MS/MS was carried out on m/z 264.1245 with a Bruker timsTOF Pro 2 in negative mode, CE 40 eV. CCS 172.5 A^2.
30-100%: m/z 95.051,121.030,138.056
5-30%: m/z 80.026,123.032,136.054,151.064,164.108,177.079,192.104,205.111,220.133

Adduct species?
[M-H]-
What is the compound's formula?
C14H19NO4
In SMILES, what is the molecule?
c1(C(=O)N2CCC(CC(=O)O)CC2)ccoc1CC
